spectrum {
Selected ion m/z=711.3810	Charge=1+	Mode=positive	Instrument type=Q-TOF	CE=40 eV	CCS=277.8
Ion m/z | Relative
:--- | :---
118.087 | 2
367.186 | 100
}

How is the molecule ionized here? [2M+Na]+. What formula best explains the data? C17H24N6O2. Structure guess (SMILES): CN1C(=O)CC(NC(=O)c2cnn(C(C)(C)C)c2)C1c1ccnn1C. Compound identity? 1-tert-butyl-N-[(2R,3R)-1-methyl-2-(1-methyl-1H-pyrazol-5-yl)-5-oxopyrrolidin-3-yl]-1H-pyrazole-4-carboxamide.
